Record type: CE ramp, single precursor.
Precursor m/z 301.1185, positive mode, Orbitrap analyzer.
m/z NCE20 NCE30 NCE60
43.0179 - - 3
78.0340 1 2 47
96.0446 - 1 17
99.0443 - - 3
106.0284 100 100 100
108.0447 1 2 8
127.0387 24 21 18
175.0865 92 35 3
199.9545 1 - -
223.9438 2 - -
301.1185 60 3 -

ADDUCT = [M+H]+
FRAGMENTS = 175.0865 C10H11N2O+, 127.0387 C6H7O3+, 106.0284 C6H4NO+, 96.0446 C5H6NO+, 78.0340 C5H4N+
FORMULA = C16H16N2O4
SMILES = C(=O)(c1cccnc1)N1CCC(Oc2cc(C)oc(=O)c2)C1
